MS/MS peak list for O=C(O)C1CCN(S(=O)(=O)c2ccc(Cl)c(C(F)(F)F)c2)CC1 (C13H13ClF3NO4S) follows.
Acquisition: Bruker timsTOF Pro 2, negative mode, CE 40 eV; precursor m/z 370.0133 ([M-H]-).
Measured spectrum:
326.0254 (35, C12H12ClF3NO2S-), 262.0605 (2), 257.9611 (49, C7H4ClF3NO2S-), 242.9505 (95, C7H3ClF3O2S-), 226.0838 (3), 224.9586 (5), 194.9828 (5), 193.9994 (22), 178.9882 (100, C7H3ClF3-), 159.9881 (2), 64.9702 (3, HO2S-), 63.9627 (2, O2S-)
